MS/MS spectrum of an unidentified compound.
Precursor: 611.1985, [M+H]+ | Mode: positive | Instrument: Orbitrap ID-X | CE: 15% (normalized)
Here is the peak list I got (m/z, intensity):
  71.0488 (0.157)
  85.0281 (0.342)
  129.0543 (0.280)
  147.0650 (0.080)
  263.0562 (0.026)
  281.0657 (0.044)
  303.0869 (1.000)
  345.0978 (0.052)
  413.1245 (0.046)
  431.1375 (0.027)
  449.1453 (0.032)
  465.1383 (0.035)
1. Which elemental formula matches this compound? C28H34O15
2. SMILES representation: COc1ccc(C2CC(=O)c3c(O)cc(OC4OC(COC5OC(C)C(O)C(O)C5O)C(O)C(O)C4O)cc3O2)cc1O
3. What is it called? hesperidin
4. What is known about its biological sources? Citrus reticulata, Citrus deliciosa, Citrus unshiu, Citrus maxima and others
